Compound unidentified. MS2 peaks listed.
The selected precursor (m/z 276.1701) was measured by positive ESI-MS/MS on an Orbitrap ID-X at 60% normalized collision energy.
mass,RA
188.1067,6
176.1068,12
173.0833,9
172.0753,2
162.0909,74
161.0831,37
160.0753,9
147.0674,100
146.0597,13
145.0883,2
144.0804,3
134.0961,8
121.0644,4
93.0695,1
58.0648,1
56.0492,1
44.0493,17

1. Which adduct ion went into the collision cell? [M+H]+
2. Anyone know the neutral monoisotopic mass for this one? 275.1634
3. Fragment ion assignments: 176.1068 C11H14NO+, 173.0833 C11H11NO+, 162.0909 C10H12NO+, 161.0831 C10H11NO+, 160.0753 C10H10NO+, 147.0674 C9H9NO+, 146.0597 C9H8NO+, 44.0493 C2H6N+
4. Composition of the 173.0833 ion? C11H11NO+
5. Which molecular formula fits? C15H21N3O2
6. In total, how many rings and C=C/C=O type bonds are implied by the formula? 7
7. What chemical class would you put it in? Indoles and derivatives / Pyrroloindoles
8. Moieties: tertiary amine, aniline nitrogen, carbamate, benzene ring, pyrrolidine
9. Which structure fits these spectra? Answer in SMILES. CNC(=O)Oc1ccc2c(c1)C1(C)CCN(C)C1N2C
10. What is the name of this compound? physostigmine
11. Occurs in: Physostigma venenosum, Streptomyces griseofuscus, Streptomyces albospinus
